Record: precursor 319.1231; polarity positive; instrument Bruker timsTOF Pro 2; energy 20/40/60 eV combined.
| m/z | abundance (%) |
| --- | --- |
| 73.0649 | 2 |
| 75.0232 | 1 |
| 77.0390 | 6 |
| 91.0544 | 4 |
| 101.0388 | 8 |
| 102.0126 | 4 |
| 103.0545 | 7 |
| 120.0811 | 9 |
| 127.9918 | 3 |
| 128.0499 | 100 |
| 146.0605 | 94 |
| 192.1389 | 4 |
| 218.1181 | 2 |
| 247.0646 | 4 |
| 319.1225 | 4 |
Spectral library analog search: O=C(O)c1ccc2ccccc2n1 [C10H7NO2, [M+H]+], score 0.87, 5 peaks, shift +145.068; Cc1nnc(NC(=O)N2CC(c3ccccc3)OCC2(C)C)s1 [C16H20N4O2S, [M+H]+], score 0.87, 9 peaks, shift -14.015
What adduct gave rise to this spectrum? [M+H]+
Candidate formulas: C16H24Cl2O2 (+1.5 ppm), C15H18N4O2S (+2.4 ppm), C22H19Cl (-5.4 ppm), C12H22N4O2S2 (-8.2 ppm), C19H20ClFO (-9.0 ppm); 59 CHNOPSFCl formulas within 10 ppm
What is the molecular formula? C15H18N4O2S
Assign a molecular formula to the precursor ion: C15H19N4O2S+
Peaks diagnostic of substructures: 91.0544 = benzyl/tropylium, 77.0390 = phenyl
Rings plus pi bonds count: 9
Proposed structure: N1(C(=O)Nc2nncs2)CC(c2ccccc2)OCC1(C)C
